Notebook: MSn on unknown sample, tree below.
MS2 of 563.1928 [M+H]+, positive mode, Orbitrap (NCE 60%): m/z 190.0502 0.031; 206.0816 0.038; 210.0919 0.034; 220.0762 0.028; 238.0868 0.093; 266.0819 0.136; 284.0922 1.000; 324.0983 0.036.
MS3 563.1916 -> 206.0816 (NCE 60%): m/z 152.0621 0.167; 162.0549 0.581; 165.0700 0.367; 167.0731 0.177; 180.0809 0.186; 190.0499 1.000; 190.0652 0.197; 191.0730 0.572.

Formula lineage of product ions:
C32H27N4O6+ -(C21H15N3O3)-> C11H12NO3+
FORMULA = C32H26N4O6
SMILES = COc1cc2nccc(Oc3ccc(NC(=O)c4cc5c(n(-c6ccccc6)c4=O)CCCC5=O)nc3)c2cc1OC
